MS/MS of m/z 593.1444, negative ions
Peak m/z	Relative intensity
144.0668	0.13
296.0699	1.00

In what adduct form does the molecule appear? [2M-H]-
Formula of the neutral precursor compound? C14H16ClNO4
Enter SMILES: O=C(O)CC1COCCN1C(=O)Cc1ccc(Cl)cc1
Common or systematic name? 2-{4-[2-(4-chlorophenyl)acetyl]morpholin-3-yl}acetic acid
Instrument: Bruker timsTOF Pro 2
Energy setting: 20 eV
Collision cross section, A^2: 236.0
